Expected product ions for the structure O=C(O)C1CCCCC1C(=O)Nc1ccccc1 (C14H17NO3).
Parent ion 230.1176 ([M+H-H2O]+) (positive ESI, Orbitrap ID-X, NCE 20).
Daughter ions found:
- +++ (>30%): 230.118	202.123	120.044	83.085
- + (<5%): 55.054	174.128
